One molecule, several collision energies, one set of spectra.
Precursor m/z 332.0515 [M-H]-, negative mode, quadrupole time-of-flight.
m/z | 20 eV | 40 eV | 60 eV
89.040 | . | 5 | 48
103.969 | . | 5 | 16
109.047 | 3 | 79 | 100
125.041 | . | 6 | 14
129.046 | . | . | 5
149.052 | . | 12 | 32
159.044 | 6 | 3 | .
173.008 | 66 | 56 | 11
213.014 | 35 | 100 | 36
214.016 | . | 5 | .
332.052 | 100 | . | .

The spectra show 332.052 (C15H11FN3O3S-) as the strongest signal at low energy, with 109.047 (C7H6F-) taking its place at high energy.
Fragments: 173.008 C7H6FO2S-, 109.047 C7H6F-
Formula: C15H12FN3O3S
Smiles: Cc1cc(F)cc(S(=O)(=O)Nc2nnc(-c3ccccc3)o2)c1
Name: 3-fluoro-5-methyl-N-(5-phenyl-1,3,4-oxadiazol-2-yl)benzene-1-sulfonamide
